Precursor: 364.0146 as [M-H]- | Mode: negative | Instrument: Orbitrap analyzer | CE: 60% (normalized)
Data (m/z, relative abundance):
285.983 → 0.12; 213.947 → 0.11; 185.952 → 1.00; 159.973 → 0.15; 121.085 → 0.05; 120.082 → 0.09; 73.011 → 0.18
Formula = C17H13Cl2NO4
Smiles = COc1ccc(C(=O)CC2(O)C(=O)Nc3c(Cl)ccc(Cl)c32)cc1
Name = YK-4-279
